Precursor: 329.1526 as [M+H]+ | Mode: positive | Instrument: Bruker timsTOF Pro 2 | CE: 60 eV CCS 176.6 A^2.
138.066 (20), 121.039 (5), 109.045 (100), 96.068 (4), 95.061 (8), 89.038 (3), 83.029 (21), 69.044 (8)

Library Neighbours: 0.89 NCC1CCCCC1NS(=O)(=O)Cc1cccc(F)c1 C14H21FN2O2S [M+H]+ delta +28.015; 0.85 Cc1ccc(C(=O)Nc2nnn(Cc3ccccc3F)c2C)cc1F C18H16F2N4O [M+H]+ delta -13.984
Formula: C16H17FN6O
Fragments: 138.066 C6H8N3O+, 121.039 C6H5N2O+, 109.045 C7H6F+, 95.061 C5H7N2+, 69.044 C3H5N2+
Diagnostic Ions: 109.045 = fluorobenzyl
Name: 3-(3,5-dimethyl-1H-pyrazol-4-yl)-1-{1-[(4-fluorophenyl)methyl]-1H-pyrazol-5-yl}urea
Smiles: n1[nH]c(C)c(NC(=O)Nc2ccnn2Cc2ccc(F)cc2)c1C
